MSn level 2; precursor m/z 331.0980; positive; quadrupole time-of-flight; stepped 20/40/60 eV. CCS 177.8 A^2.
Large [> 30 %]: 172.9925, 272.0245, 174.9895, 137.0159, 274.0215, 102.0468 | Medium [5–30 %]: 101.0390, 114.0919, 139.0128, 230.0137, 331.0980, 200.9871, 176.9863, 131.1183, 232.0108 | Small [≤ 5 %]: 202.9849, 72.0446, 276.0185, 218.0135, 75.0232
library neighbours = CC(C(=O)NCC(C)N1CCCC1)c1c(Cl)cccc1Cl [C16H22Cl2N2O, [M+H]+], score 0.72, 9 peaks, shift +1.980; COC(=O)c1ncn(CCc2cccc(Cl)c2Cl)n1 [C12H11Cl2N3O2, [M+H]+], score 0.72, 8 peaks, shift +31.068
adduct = [M+H]+
neutral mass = 330.0902
formula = C15H20Cl2N2O2
rdbe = 6
smiles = CC(C)NC(=O)CCNC(=O)C(C)c1c(Cl)cccc1Cl
